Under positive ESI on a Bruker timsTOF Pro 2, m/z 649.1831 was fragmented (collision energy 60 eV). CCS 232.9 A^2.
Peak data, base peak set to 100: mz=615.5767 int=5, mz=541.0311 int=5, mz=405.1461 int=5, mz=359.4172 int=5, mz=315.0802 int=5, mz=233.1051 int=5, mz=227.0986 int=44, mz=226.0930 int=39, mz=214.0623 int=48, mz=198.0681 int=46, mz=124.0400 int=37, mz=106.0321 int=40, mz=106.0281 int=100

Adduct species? [2M+H]+. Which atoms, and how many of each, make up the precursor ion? C26H33N8O8S2+. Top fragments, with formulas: 214.0623 C11H8N3O2+. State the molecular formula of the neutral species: C13H16N4O4S. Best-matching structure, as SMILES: NS(=O)(=O)c1nc(C(=O)NCC(O)C2CC2)n2ccccc12.
